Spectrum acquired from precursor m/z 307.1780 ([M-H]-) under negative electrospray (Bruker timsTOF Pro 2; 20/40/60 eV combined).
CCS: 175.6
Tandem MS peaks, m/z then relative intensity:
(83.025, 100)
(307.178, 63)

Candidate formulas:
C15H24N4O3 (+1.4 ppm), C13H21FN8 (-6.6 ppm), C12H28N4O3S (-9.5 ppm); 14 CHNOPSFCl formulas within 10 ppm
What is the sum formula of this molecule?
C15H24N4O3
Functional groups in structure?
urea; piperidine
Give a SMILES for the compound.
Cc1nonc1CNC(=O)N1CCCC(CC2CCOC2)C1
